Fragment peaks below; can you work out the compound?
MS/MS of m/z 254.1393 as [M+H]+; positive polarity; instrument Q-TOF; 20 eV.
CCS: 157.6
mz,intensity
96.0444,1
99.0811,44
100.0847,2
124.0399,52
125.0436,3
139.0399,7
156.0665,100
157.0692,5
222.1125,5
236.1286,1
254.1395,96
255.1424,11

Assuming [M+H]+, subtracting the adduct gives 254.1393 - 1.0073 = 253.1320 Da for the neutral.
Against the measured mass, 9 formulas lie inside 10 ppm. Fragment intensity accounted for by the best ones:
C10H20FNO5 -2.1 ppm, 19%
C13H19NO4 +2.4 ppm, 91%
C11H21F2NOS +3.3 ppm, 71%
C8H20ClN5O2 +5.8 ppm, 25%
C7H20N5O3P +6.5 ppm, 21%
Unlike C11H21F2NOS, C13H19NO4 can explain m/z 124.0399, namely as C6H6NO2+.
Assigned: C13H19NO4; ppm error +2.4; rings + double bonds 5.
What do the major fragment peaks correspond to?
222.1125 C12H16NO3+, loss of methanol (CH4O)
156.0665 C7H10NO3+, loss of C6H10O
139.0399 C7H7O3+, loss of C6H13NO
124.0399 C6H6NO2+, loss of C7H14O2
99.0811 C6H11O+, loss of C7H9NO3
Portions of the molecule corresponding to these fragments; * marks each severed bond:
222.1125 *Cc1ccc(C(=O)NC2(C)CCCOC2)o1
156.0665 *NC(=O)c1ccc(COC)o1
139.0399 *C(=O)c1ccc(COC)o1
124.0399 *Cc1ccc(C(=O)N*)o1
Pretty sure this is COCc1ccc(C(=O)NC2(C)CCCOC2)o1 - formula checks out as C13H19NO4.
